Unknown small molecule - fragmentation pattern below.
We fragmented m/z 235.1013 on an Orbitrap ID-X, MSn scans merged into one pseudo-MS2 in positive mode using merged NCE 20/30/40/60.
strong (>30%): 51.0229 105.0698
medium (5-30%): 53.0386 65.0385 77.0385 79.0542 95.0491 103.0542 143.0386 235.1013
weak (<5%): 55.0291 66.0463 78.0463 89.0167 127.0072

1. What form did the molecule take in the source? [M+H]+
2. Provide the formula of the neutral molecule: C11H14N4S
3. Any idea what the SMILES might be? CSc1n[nH]c(NCc2cccc(C)c2)n1
